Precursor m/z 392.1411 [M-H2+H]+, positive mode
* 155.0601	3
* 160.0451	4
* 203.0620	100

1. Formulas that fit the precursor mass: C15H25F5NO3P (+0.6 ppm), C22H20FN3O3 (+1.5 ppm), C13H26ClF2N3O6 (+4.2 ppm); 121 CHNOPSFCl formulas within 10 ppm
2. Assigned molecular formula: C22H20FN3O3
3. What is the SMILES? Cc1cc(C(=O)N2Cc3ccccc3CC2C(=O)OC)nn1-c1cccc(F)c1
4. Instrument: Bruker timsTOF Pro 2
5. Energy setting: 40 eV
6. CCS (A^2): 190.1
